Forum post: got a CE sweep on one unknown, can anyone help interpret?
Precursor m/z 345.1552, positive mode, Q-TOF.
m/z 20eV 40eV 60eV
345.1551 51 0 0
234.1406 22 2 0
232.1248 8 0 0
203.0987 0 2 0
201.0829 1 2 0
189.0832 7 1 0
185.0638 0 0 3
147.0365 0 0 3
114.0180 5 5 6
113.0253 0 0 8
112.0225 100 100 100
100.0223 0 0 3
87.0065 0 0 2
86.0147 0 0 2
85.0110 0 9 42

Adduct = [M+H]+
Formula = C18H21FN4S
Smiles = Cc1ncsc1CN(C)CC1CCN(c2cccc(F)c2C#N)C1
Name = 2-fluoro-6-[3-({methyl[(4-methyl-1,3-thiazol-5-yl)methyl]amino}methyl)pyrrolidin-1-yl]benzonitrile
